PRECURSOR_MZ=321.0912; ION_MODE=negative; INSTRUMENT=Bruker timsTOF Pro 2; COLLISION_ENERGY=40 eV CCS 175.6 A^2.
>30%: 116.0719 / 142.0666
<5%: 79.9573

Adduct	[M-H]-
Formula	C15H18N2O4S
Fragments	142.0666 C10H8N-; 116.0719 C5H10NO2-; 79.9573 O3S-
Rdbe	8
Smiles	CCCN(CC(=O)O)S(=O)(=O)Cc1cccc2cccnc12
